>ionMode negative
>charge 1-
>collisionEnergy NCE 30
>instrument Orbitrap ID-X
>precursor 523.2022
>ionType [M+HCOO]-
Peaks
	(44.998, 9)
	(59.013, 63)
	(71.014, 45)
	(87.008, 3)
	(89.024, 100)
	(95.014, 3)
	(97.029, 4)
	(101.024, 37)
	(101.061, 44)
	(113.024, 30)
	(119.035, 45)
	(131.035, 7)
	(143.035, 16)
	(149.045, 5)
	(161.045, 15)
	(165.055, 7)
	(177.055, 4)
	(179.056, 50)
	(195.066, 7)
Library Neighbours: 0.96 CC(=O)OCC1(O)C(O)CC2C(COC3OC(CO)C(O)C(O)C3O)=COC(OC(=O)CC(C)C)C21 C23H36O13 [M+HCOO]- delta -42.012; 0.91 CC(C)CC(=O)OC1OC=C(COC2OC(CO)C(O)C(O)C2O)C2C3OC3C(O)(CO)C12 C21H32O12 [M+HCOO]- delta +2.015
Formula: C21H34O12
Precursor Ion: C22H35O14-
Rdbe: 5
Class: Lipids and lipid-like molecules > Prenol lipids > Terpene glycosides
Smiles: CC(C)CC(=O)OC1OC=C(COC2OC(CO)C(O)C(O)C2O)C2CC(O)C(O)(CO)C12
Name: Kanokoside B
